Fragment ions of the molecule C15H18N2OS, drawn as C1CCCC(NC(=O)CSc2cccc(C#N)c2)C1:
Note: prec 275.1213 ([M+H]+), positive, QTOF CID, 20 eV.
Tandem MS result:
**dominant [over 30%]** 148.0223; 193.0437; 275.1217
**intermediate [5 to 30%]** 83.0859; 100.1127
**minor [up to 5%]** 150.0186
